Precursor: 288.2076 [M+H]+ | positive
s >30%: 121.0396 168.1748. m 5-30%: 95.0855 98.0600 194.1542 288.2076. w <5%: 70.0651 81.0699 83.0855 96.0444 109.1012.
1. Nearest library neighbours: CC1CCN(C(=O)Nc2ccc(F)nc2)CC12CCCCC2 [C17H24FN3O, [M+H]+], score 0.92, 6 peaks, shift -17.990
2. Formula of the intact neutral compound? C17H25N3O
3. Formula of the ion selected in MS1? C17H26N3O+
4. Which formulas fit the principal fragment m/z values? 168.1748 C11H22N+; 121.0396 C6H5N2O+; 98.0600 C5H8NO+
5. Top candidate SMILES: O=C(Nc1ccncc1)N1CCCC1CC1CCCCC1
6. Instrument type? Orbitrap ID-X
7. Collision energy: NCE 30%
